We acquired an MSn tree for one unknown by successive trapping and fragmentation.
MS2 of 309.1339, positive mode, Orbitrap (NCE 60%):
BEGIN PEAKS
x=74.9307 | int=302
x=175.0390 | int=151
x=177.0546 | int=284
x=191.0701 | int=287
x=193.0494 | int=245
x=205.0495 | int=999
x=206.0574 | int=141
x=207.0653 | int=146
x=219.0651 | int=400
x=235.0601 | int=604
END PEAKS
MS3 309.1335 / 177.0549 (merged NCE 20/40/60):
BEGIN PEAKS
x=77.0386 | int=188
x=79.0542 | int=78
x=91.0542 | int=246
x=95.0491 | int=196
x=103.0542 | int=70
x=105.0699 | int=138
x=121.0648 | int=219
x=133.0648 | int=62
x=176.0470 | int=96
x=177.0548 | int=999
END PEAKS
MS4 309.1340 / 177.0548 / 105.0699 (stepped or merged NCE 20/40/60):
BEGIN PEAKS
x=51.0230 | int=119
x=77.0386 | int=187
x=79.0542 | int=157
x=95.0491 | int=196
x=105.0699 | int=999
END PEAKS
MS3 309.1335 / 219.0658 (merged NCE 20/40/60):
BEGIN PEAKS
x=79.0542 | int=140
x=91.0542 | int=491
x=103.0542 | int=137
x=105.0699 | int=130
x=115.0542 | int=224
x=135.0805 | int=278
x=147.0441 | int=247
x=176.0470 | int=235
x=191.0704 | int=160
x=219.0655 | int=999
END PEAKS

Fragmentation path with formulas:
C16H21O6+, minus C6H12O3 gives C10H9O3+
C16H21O6+, minus C4H10O2 gives C12H11O4+
Which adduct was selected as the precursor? [M+H]+. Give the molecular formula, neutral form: C16H20O6. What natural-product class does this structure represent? Shikimates and Phenylpropanoids / Coumarins / Simple coumarins. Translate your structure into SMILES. COc1cc2oc(=O)ccc2c(OC)c1CC(O)C(C)(C)O. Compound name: Ent-toddalolactone. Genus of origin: Toddalia.
